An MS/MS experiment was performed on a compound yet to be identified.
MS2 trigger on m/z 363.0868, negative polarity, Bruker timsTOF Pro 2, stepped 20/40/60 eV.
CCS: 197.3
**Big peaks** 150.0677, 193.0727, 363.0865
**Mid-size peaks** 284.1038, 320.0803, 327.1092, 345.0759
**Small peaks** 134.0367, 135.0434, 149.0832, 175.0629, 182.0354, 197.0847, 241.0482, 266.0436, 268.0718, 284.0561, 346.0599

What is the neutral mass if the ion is [M-H]-? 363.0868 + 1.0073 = 364.0941 Da.
The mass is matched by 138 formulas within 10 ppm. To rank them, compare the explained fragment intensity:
C16H17ClN4O4 +0.7 ppm, 95%
C13H19F2N4O2PS +1.7 ppm, 88%
C15H17N4O5P +1.2 ppm, 86%
C12H18FN4O6P -2.0 ppm, 79%
Alternative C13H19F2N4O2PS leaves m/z 327.1092 unexplained; C16H17ClN4O4 annotates it as C16H15N4O4-.
Most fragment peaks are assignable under C16H17ClN4O4, so it is kept (+0.7 ppm, RDBE 10).
Working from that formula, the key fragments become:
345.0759 C16H14ClN4O3-, loss of water (H2O)
327.1092 C16H15N4O4-, loss of hydrogen chloride (ClH)
320.0803 C15H15ClN3O3-, loss of isocyanic acid (CHNO)
284.1038 C15H14N3O3-, loss of CH2ClNO
193.0727 C8H9N4O2-, loss of C8H7ClO2
150.0677 C7H8N3O-, loss of C9H8ClNO3
149.0832 C7H9N4-, loss of C9H7ClO4
Likely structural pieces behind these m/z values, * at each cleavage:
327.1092 *c1ccc(C(=O)OC)cc1C(=O)Nc1c(C(C)C)n[nH]c1C(N)=O
320.0803 *c1[nH]nc(C(C)C)c1NC(=O)c1cc(C(=O)OC)ccc1Cl
284.1038 *c1ccc(C(=O)OC)cc1C(=O)Nc1c(C(C)C)n[nH]c1*
193.0727 *C(=O)Nc1c(C(C)C)n[nH]c1C(N)=O
Verdict: COC(=O)c1ccc(Cl)c(C(=O)Nc2c(C(C)C)n[nH]c2C(N)=O)c1 (formula C16H17ClN4O4).
